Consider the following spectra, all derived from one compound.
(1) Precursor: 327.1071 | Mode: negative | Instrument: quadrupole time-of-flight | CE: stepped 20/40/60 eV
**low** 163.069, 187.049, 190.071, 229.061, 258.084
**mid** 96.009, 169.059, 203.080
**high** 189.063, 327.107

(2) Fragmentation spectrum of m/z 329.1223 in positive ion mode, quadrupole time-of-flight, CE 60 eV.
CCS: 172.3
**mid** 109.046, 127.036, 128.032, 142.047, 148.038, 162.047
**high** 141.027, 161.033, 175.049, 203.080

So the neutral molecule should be 328.1144 from 327.1071 as [M-H]-, 328.1150 from 329.1223 as [M+H]+.
{"formula": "C14H15F3N4O2", "fragments": "from the [M+H]+ precursor, 203.080 C9H10F3N2+, 161.033 C6H4F3N2+", "smiles": "O=C(Cn1nc(C(F)(F)F)c2c1CCCC2)NCc1ccno1"}
